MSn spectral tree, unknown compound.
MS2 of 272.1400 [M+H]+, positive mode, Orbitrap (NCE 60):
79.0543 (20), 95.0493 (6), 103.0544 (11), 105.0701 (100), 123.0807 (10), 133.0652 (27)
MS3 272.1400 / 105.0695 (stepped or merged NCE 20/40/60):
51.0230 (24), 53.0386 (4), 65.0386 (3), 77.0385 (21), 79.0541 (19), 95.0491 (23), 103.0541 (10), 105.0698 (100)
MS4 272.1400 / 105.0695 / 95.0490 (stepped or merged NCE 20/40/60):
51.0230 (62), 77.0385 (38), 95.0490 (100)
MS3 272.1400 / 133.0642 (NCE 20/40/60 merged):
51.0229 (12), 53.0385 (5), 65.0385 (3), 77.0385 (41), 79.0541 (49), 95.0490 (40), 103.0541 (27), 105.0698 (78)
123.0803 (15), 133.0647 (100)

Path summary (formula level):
C15H18N3O2+, minus C7H9N3O2 gives C8H9+
C15H18N3O2+, minus C6H9N3O gives C9H9O+
- Assigned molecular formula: C15H17N3O2
- Translate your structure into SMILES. Cc1cccc(C(=O)NCc2noc(C3CC3)n2)c1C
